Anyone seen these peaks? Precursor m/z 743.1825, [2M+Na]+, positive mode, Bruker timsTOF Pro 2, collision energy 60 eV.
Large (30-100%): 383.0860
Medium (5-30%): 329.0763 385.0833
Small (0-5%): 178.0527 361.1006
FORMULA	C12H19F3N2O5S
GROUPS	amide; alcohol; methoxy; sulfonamide; pyrrolidine; trifluoromethyl
SMILES	COC1CC(C(=O)N2CCC(O)(C(F)(F)F)C2)N(S(C)(=O)=O)C1
